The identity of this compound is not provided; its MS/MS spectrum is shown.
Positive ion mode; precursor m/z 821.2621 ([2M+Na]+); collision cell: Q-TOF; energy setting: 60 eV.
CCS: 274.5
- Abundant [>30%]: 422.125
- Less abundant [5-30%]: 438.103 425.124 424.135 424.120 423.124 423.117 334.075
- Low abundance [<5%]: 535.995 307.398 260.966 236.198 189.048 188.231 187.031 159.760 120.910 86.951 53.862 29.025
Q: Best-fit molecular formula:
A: C21H22ClN3O3
Q: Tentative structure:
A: O=C(NCc1ccc(OCC2CC2)nc1)c1cc(N2CCCC2=O)ccc1Cl
